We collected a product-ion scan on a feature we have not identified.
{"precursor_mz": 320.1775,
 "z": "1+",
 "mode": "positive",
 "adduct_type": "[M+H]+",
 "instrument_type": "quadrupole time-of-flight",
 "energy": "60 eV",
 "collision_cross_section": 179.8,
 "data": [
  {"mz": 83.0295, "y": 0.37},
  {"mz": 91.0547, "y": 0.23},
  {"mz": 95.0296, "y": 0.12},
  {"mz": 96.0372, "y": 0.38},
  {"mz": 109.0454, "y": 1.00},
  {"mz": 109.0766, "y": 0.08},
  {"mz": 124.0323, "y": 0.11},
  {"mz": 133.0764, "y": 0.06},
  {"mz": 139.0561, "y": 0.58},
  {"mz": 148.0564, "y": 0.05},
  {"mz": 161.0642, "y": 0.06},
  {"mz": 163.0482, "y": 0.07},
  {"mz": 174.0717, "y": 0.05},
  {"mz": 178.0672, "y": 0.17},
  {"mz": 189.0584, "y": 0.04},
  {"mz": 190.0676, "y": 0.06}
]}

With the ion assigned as [M+H]+, the free molecule has mass 320.1775 - 1.0073 = 319.1702.
Q: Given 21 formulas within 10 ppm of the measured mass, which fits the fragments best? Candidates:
C10H22FN9S -0.2 ppm, 87%
C17H22FN3O2 +1.9 ppm, 97%
C10H19F2N9O +6.8 ppm, 90%
C14H26FN3O2S -8.6 ppm, 89%
Formula C17H22FN3O2 matches the most product ion signal (+1.9 ppm, 8 rings plus double bonds).
Which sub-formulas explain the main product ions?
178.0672 C10H9FNO+, loss of C7H14N2O
139.0561 C8H8FO+, loss of C9H15N3O
109.0454 C7H6F+, loss of C10H17N3O2; fluorobenzyl
96.0372 C6H5F+, loss of C11H18N3O2
95.0296 C6H4F+, loss of C11H19N3O2
91.0547 C7H7+, loss of C10H16FN3O2; benzyl/tropylium
83.0295 C5H4F+, loss of C12H19N3O2
Cleavage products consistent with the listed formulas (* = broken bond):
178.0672 *CC(*)NCc1cc(F)cc(OC)c1
139.0561 *Cc1cc(F)cc(OC)c1
109.0454 *Cc1cc(*)cc(F)c1
96.0372 *c1cc(*)cc(F)c1
Structure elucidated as c1(OC)cc(F)cc(CNC2CCOC2c2cn(C)nc2C)c1; its formula is C17H22FN3O2.
